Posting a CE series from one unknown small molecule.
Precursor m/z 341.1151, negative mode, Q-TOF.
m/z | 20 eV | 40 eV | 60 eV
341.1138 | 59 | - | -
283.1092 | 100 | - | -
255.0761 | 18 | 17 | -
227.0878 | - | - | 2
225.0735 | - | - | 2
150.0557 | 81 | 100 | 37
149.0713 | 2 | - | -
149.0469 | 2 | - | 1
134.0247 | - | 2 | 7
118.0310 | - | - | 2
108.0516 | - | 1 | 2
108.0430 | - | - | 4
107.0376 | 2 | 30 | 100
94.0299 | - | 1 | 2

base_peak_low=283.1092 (C16H15N2O3-); base_peak_high=107.0376 (C6H5NO-)
adduct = [M-H]-
fragments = 283.1092 C16H15N2O3-; 255.0761 C14H11N2O3-; 150.0557 C8H8NO2-; 107.0376 C6H5NO-
formula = C18H18N2O5
smiles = CC(=O)Nc1ccc(OCC(=O)Nc2ccc3c(c2)OCCO3)cc1
